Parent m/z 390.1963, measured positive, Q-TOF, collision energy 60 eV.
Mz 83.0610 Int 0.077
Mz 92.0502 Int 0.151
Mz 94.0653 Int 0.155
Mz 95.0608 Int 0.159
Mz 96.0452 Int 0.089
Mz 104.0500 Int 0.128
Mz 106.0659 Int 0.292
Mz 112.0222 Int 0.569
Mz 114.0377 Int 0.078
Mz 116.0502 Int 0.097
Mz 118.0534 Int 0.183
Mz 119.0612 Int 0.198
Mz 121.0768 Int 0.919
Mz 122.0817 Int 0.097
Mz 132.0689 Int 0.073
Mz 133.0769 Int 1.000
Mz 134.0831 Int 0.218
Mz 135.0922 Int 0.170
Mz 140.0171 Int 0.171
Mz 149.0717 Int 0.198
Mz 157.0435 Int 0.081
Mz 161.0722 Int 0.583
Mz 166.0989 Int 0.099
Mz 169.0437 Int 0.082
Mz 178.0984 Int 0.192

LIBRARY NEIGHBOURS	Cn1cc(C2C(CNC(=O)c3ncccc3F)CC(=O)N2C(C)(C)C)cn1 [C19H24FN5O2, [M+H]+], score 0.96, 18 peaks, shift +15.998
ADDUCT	[M+H]+
NEUTRAL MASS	389.1885
FORMULA	C19H27N5O2S
FRAGMENTS	178.0984 C9H12N3O+, 161.0722 C9H9N2O+, 149.0717 C8H9N2O+, 133.0769 C8H9N2+, 121.0768 C7H9N2+, 119.0612 C7H7N2+, 112.0222 C5H6NS+, 106.0659 C7H8N+
GROUPS	amide; lactam; pyrazole; thiazole
SMILES	CCc1ncc(C(=O)NCC2CC(=O)N(C(C)(C)C)C2c2cnn(C)c2)s1
